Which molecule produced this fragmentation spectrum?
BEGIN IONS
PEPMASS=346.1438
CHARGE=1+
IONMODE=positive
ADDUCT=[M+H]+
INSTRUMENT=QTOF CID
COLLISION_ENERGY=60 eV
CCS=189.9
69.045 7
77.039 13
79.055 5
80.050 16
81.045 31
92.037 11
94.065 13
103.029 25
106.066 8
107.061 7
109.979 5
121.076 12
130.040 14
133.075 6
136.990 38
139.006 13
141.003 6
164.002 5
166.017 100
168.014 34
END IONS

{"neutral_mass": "345.1356", "formula": "C17H20ClN5O", "groups": "alcohol, nitrile, pyridine, pyrrolidine, pyrazole, aryl chloride", "smiles": "C1(CO)CN(c2ncc(C#N)cc2Cl)CC1c1cnn(C(C)C)c1"}
